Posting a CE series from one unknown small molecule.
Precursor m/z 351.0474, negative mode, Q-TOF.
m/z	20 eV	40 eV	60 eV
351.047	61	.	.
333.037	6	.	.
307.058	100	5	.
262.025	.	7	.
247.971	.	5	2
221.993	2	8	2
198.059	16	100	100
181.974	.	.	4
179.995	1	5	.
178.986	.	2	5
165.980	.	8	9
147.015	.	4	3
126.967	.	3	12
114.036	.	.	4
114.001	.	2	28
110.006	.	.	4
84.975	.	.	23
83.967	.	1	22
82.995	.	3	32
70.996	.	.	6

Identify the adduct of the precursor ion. [M-H]-
What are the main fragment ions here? 307.058 C14H15N2O2S2-; 114.001 C4H4NOS-; 82.995 C4H3S-
Molecular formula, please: C15H16N2O4S2
Output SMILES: C1COCCC1N(CC(=O)O)C(=O)c1csc(-c2cccs2)n1
